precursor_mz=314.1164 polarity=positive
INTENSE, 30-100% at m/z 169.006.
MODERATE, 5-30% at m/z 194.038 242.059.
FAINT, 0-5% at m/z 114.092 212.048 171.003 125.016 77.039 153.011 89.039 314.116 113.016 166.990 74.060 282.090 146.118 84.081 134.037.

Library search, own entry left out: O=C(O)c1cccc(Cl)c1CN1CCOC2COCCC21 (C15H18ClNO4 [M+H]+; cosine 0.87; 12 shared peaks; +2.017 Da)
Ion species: [M+H]+
Formula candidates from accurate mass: C14H12FN7O (+1.2 ppm), C15H20ClNO4 (+3.3 ppm), C19H14F3N (+4.1 ppm), C14H15N7S (-5.9 ppm), C10H21Cl2N5O2 (+6.0 ppm); 47 CHNOPSFCl formulas within 10 ppm
Proposed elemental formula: C15H20ClNO4
Elemental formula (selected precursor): C15H21ClNO4+
Fragment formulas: 242.059 C11H13ClNO3+; 212.048 C10H11ClNO2+; 194.038 C10H9ClNO+; 169.006 C8H6ClO2+; 114.092 C6H12NO+
Give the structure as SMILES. N1(Cc2c(Cl)cccc2C(=O)O)CCOC(C)(COC)C1
MS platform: Bruker timsTOF Pro 2
Which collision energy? 40 eV
Collision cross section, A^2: 163.0
